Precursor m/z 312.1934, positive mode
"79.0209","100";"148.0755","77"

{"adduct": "[M+Na]+", "candidate_formulas": "C18H27NO2 (0.0 ppm), C11H27N7S (-2.4 ppm), C13H28ClN5 (+3.0 ppm), C15H28FNO3 (-4.0 ppm)", "formula": "C18H27NO2", "groups": "amide; alcohol; benzene ring; piperidine", "smiles": "CC(C)C(O)CC(=O)N1CCC(Cc2ccccc2)CC1", "instrument": "Orbitrap ID-X", "collision_energy": "NCE 60%"}
